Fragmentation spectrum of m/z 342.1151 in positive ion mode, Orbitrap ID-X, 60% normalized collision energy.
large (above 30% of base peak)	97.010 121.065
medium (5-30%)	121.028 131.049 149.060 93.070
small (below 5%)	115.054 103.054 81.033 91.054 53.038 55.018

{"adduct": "[M+H]+", "formula": "C19H19NO3S", "fragments": "149.060 C9H9O2+; 131.049 C9H7O+; 121.065 C8H9O+; 121.028 C7H5O2+; 103.054 C8H7+; 97.010 C5H5S+; 93.070 C7H9+; 81.033 C5H5O+", "smiles": "CCOc1ccccc1C(=O)N(Cc1ccoc1)Cc1cccs1"}
